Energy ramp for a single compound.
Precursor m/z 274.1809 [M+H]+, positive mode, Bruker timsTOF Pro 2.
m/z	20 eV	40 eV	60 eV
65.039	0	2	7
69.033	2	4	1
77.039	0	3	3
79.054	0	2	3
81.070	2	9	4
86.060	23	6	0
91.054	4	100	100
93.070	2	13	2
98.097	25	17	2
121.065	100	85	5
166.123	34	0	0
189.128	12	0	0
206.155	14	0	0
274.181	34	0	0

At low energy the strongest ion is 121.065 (C8H9O+), but at high energy 91.054 (C7H7+) outgrows it.
fragments	206.155 C13H20NO+; 189.128 C13H17O+; 166.123 C10H16NO+; 121.065 C8H9O+; 98.097 C6H12N+; 93.070 C7H9+; 91.054 C7H7+; 86.060 C4H8NO+
formula	C17H23NO2
name	N-{[1-(2-methoxyphenyl)cyclopentyl]methyl}cyclopropanecarboxamide
smiles	COc1ccccc1C1(CNC(=O)C2CC2)CCCC1
